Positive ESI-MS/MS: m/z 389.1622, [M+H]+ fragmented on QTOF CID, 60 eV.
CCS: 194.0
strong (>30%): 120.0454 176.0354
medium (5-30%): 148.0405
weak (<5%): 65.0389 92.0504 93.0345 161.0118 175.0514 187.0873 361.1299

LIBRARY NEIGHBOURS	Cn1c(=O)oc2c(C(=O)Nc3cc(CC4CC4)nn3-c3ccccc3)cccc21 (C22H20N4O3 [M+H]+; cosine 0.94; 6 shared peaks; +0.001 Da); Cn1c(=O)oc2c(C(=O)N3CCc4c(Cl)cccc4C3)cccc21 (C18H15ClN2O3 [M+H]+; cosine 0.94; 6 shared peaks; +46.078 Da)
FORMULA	C22H20N4O3
PRECURSOR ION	C22H21N4O3+
SMILES	Cn1c(=O)oc2c(C(=O)Nc3cc(C4CCC4)nn3-c3ccccc3)cccc21
